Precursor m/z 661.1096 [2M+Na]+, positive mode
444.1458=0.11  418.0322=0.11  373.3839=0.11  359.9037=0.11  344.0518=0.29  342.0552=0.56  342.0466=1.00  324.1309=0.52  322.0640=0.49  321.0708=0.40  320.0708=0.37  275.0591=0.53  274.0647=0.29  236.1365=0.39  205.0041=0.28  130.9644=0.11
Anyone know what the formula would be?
C16H14ClNO4
Can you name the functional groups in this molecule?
carboxylic acid, amide, benzene ring, pyrrolidine, furan, aryl chloride
Best-matching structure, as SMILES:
O=C(O)C1CCCN1C(=O)c1ccc(-c2ccccc2Cl)o1
Instrument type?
Bruker timsTOF Pro 2
Which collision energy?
stepped 20/40/60 eV
CCS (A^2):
286.1
